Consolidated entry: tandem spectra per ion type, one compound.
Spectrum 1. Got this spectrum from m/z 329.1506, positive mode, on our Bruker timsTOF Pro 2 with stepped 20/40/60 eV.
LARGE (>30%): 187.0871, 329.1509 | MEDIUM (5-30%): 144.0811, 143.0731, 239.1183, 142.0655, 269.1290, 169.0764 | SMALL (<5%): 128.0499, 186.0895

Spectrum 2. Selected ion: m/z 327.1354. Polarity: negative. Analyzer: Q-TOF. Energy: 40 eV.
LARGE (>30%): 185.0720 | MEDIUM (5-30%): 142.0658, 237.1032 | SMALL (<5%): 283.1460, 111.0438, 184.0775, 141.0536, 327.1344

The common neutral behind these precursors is 328.1433 from 329.1506 as [M+H]+, 328.1427 from 327.1354 as [M-H]-.
1. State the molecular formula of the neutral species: C18H20N2O4
2. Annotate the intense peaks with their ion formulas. from the [M+H]+ precursor, 239.1183 C15H15N2O+, 187.0871 C11H11N2O+, 144.0811 C10H10N+, 143.0731 C10H9N+, 142.0655 C10H8N+
3. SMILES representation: Cc1ccc2cc(C(=O)NC3(CC(=O)O)CCOCC3)ccc2n1
